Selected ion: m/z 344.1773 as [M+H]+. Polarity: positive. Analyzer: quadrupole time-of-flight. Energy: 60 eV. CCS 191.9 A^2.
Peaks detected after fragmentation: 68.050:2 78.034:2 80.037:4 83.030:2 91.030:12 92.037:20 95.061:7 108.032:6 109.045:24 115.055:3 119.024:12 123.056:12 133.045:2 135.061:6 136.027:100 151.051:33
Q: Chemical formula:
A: C19H22FN3O2
Q: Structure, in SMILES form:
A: c1ccc(NC(=O)N2CCC(Cc3cccc(F)c3)CC2)c(OC)n1
Q: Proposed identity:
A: 4-[(3-fluorophenyl)methyl]-N-(2-methoxypyridin-3-yl)piperidine-1-carboxamide
